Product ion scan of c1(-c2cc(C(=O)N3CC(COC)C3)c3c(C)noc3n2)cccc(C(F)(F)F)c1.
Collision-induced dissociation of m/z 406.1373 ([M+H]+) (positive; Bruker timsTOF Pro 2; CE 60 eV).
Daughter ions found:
MZ;I;Ion
172.0383;33.5;
200.0316;40.7;
202.0469;36.1;
209.0538;26.1;
220.0385;100.0;C14H6NO2+
222.0537;42.2;
238.0485;27.5;
243.0369;27.8;C13H5F2N2O+
249.0643;42.4;C13H8F3N2+
250.0594;69.3;
277.0624;38.5;
307.0705;51.9;C15H10F3N2O2+
Collision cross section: 194.3
